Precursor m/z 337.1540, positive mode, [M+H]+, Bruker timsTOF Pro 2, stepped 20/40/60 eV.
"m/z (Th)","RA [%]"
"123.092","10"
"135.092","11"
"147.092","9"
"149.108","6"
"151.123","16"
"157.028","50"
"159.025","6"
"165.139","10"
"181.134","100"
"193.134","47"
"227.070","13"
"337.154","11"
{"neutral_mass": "336.1465", "precursor_ion": "C15H22ClN6O+", "fragments": "227.070 C9H12ClN4O+, 193.134 C11H17N2O+, 181.134 C10H17N2O+, 165.139 C10H17N2+, 157.028 C5H6ClN4+, 151.123 C9H15N2+, 135.092 C8H11N2+, 123.092 C7H11N2+", "formula": "C15H21ClN6O", "rdbe": "8", "groups": "pyrazole, pyrimidine, aryl chloride", "smiles": "Cc1nn(C)c(C)c1C1OCCC1CNc1ncnc(N)c1Cl", "name": "5-chloro-N4-{[(2S,3R)-2-(1,3,5-trimethyl-1H-pyrazol-4-yl)oxolan-3-yl]methyl}pyrimidine-4,6-diamine"}
